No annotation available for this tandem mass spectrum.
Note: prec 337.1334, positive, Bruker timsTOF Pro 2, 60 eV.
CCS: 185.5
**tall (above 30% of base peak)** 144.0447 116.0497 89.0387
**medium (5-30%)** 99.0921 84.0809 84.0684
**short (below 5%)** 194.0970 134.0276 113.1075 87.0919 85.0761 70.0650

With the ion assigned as [M+H]+, the free molecule has mass 337.1334 - 1.0073 = 336.1261.
Accurate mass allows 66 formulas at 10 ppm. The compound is C15H20N4O3S (+1.5 ppm, 8 rings plus double bonds).
Going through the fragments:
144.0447 C9H6NO+, loss of C6H15N3O2S
116.0497 C8H6N+, loss of C7H15N3O3S
99.0921 C5H11N2+, loss of C10H10N2O3S
84.0809 C5H10N+, loss of C10H11N3O3S
84.0684 C4H8N2+, loss of C11H13N2O3S
Structural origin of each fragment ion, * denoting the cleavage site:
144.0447 *C(=O)c1cc2ccccc2[nH]1
116.0497 *c1cc2ccccc2[nH]1
99.0921 *CN1CCN(*)CC1
84.0684 *N1CCN(*)CC1
The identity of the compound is NS(=O)(=O)CCN1CCN(C(=O)c2cc3ccccc3[nH]2)CC1, formula C15H20N4O3S.
